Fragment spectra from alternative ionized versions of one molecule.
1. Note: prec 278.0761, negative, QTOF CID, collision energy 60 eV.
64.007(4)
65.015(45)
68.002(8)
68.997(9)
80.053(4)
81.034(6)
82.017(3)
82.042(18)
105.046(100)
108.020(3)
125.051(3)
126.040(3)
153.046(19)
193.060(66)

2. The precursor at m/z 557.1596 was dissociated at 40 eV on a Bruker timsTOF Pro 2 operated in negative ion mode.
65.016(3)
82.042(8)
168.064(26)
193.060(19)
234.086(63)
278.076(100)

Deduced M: 279.0834 from 278.0761 as [M-H]-, 279.0834 from 557.1596 as [2M-H]-.
Formula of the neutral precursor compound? C10H12F3N3O3. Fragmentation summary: from the [2M-H]- precursor, 278.076 C10H11F3N3O3-, 234.086 C9H11F3N3O-, 168.064 C6H9F3NO-, 82.042 C3H4N3-. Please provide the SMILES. CC(C)(CC(=O)Nc1cc(C(=O)O)[nH]n1)C(F)(F)F.
